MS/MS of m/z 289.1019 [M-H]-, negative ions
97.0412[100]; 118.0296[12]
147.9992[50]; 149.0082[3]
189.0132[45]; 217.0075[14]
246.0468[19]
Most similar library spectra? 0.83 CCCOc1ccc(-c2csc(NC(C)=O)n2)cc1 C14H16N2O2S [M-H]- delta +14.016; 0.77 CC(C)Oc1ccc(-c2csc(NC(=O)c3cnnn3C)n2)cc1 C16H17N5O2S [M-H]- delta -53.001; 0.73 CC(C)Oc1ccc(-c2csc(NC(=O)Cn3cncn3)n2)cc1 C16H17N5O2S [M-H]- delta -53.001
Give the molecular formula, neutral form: C15H18N2O2S
Annotate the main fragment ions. 246.0468 C12H10N2O2S-; 217.0075 C10H5N2O2S-; 189.0132 C9H5N2OS-
Molecular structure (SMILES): CCCOc1ccc(-c2csc(NC(=O)CC)n2)cc1
Title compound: N-[4-(4-propoxyphenyl)-1,3-thiazol-2-yl]propanamide
Instrument: Bruker timsTOF Pro 2
Energy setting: 40 eV
CCS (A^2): 179.0
